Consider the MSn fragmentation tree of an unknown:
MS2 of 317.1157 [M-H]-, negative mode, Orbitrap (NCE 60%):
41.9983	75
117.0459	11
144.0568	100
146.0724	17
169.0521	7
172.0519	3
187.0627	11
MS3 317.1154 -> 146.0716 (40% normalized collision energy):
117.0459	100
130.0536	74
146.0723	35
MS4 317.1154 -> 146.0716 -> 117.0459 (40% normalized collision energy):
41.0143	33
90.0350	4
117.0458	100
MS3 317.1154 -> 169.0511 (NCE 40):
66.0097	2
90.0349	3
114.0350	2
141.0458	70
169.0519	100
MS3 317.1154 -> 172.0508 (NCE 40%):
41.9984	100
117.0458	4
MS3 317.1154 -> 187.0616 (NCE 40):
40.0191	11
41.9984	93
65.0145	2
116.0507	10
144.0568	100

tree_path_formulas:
C17H13N6O- -(C9H5N3O)-> C8H8N3- -(CH3N)-> C7H5N2-
C17H13N6O- -(C8H8N2O)-> C9H5N4-
C17H13N6O- -(C8H7N3)-> C9H6N3O-
C17H13N6O- -(C8H6N2)-> C9H7N4O-
Formula	C17H14N6O
Smiles	O=C(NCc1nc2ccccc2[nH]1)c1cc(-c2ccncc2)n[nH]1
